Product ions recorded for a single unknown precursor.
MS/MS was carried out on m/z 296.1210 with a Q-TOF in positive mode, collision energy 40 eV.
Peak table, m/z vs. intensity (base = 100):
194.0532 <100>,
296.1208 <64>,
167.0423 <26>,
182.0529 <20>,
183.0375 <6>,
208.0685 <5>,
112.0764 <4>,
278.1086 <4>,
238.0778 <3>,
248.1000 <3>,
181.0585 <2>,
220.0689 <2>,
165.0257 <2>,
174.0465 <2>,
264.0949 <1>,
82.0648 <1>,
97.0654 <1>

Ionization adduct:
[M+H]+
Elemental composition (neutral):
C14H15F2N3O2
Elucidated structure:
OCC1CN(c2ncnc3c(F)c(F)ccc23)CCC1O
